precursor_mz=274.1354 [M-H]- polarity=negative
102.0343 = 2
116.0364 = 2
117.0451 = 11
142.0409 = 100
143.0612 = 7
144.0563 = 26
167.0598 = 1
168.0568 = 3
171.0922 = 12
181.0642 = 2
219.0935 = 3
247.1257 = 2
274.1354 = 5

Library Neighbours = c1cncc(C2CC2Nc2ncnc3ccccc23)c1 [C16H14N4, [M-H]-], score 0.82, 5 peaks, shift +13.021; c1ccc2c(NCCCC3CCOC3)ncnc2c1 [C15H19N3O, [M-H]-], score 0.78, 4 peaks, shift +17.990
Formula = C18H17N3
Fragments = 219.0935 C15H11N2-, 144.0563 C8H6N3-, 143.0612 C9H7N2-, 142.0409 C8H4N3-
Smiles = c1ccc(C(Nc2ncnc3ccccc23)C2CC2)cc1
Name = N-[cyclopropyl(phenyl)methyl]quinazolin-4-amine
Instrument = Bruker timsTOF Pro 2
Collision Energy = 40 eV
Ccs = 169.2
